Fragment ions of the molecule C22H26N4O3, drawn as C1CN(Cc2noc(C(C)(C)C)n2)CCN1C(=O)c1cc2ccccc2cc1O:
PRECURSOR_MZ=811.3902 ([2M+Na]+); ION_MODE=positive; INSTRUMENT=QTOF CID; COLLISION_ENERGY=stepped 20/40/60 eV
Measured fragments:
417.1904 : 100% [C22H26N4NaO3+] / 269.1275 : 37% [C16H17N2O2+] / 99.0923 : 10% [C5H11N2+] / 291.1147 : 7% / 292.1115 : 4% / 171.0428 : 3%
